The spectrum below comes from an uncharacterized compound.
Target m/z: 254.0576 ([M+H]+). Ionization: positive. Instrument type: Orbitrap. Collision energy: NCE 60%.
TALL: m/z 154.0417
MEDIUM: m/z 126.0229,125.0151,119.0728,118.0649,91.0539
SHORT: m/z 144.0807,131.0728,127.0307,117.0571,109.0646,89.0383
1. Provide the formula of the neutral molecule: C12H12ClNO3
2. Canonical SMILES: Cc1ccc(Cl)cc1N1CC(C(=O)O)CC1=O
3. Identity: 1-(5-chloro-2-methylphenyl)-5-oxopyrrolidine-3-carboxylic acid
